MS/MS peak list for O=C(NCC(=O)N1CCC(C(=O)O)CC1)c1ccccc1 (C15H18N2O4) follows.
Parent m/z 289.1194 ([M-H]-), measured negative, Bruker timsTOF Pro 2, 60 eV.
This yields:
[77.040, 76]
[102.034, 31]
[116.050, 290]
[120.045, 91]
[128.071, 999]
[132.044, 70]
[148.043, 23]
[161.049, 44]
CCS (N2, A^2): 167.3
